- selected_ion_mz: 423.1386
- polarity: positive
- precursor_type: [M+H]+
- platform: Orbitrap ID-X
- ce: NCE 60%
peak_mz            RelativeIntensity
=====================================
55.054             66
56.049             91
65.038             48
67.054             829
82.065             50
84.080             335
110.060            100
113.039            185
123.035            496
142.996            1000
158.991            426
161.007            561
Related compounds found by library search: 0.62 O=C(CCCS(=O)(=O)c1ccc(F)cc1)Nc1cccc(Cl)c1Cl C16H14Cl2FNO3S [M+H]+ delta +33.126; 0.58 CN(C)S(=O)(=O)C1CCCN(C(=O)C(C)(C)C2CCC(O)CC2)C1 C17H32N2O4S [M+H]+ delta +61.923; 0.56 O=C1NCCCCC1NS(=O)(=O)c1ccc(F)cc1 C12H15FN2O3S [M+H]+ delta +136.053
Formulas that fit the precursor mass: C14H31ClN2O6S2 (+0.3 ppm), C20H23FN2O5S (+0.4 ppm), C15H26F4N2O3S2 (-1.8 ppm), C16H32Cl2O6S (+3.9 ppm), C15H32ClO7PS (+4.3 ppm); 111 CHNOPSFCl formulas within 5 ppm
Elemental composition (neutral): C20H23FN2O5S
Which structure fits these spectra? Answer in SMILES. COc1cccc(NC(=O)N2CCC(S(=O)(=O)c3ccc(F)cc3)CC2)c1OC
